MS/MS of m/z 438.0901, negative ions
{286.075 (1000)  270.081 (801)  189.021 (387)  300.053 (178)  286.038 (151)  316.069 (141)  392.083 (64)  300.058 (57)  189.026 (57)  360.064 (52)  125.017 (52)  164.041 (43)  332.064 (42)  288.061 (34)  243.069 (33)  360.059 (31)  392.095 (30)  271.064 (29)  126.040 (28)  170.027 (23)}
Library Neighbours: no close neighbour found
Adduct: [M+HCOO]-
Neutral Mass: 393.0914
Formula: C18H20ClN3O3S
Fragments: 392.083 C18H19ClN3O3S-, 316.069 C16H15ClN3S-, 300.053 C15H11ClN3O2-, 286.075 C15H13ClN3O-, 286.038 C14H9ClN3O2-
Neutral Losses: CH2O2 (formic acid from the adduct) to 392.083
Smiles: COC(=O)C1(NC(=O)c2cnn(Cc3ccccc3Cl)c2)CCSCC1
Instrument: Bruker timsTOF Pro 2
Collision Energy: 40 eV
Ccs: 202.2
